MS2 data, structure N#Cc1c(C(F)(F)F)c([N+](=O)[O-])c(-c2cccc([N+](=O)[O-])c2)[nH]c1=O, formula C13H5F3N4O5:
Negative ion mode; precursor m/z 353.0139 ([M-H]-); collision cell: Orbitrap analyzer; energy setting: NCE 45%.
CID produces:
strong (>30%): 261.027 [C13H4F3N2O-]
medium (5-30%): 353.012 [C13H4F3N4O5-] 307.020 [C13H4F3N3O3-] 306.012 [C13H3F3N3O3-] 277.022 [C13H4F3N2O2-] 262.022 [C12H3F3N3O-] 238.025 [C12H4N3O3-] 65.998
weak (<5%): 323.015 [C13H4F3N3O4-] 322.007 [C13H3F3N3O4-] 295.020 [C12H4F3N3O3-] 278.017 [C12H3F3N3O2-] 233.032 [C12H4F3N2-] 213.026 210.030 [C11H4N3O2-] 114.035
